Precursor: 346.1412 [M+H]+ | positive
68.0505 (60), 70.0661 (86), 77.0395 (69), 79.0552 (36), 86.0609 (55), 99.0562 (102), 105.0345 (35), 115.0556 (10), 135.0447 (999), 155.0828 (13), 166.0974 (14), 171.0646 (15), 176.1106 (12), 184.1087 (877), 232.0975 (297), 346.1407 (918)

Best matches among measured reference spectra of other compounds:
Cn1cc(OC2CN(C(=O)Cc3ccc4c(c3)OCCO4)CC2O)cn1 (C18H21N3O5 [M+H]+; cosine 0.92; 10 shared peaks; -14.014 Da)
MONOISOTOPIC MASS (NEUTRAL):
345.1325
Formulas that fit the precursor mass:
C11H25Cl2N5O3 (+1.4 ppm), C17H19F4NO2 (-3.7 ppm), C17H19N3O5 (+4.2 ppm), C13H29FNO2PS2 (-6.4 ppm); 62 CHNOPSFCl formulas within 10 ppm
MolecularFormula:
C17H19N3O5
Which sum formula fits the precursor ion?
C17H20N3O5+
Substructure-indicative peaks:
135.0447 = methylenedioxybenzyl or methoxybenzoyl; 77.0395 = phenyl; 70.0661 = pyrrolinium (proline/pyrrolidine immonium)
Resolved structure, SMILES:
Cn1cc(OC2CN(C(=O)Cc3ccc4c(c3)OCO4)CC2O)cn1
Instrument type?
Bruker timsTOF Pro 2
Collision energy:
stepped 20/40/60 eV
CCS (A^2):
187.1
